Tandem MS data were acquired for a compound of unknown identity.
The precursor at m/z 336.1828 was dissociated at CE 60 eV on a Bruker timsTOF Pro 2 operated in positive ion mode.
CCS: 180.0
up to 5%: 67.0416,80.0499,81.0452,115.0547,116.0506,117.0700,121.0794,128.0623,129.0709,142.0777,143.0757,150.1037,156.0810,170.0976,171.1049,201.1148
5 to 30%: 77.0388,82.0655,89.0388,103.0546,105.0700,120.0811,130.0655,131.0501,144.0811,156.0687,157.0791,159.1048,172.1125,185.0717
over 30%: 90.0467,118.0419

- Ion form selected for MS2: [M+H]+
- Which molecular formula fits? C19H21N5O
- Annotated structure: O=C(c1ccc(Cn2ccnc2)cc1)N1CCCC1Cn1cccn1
